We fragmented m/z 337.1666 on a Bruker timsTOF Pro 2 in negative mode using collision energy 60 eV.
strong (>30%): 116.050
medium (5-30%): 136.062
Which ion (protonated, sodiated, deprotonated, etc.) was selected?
[M-H]-
Provide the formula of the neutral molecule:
C19H22N4O2
Fragment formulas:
116.050 C8H6N-
m/z 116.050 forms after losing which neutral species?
C11H15N3O2
Molecular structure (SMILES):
c1(C)nn(C)c(C)c1C1COCCN1C(=O)c1cc2ccccc2[nH]1
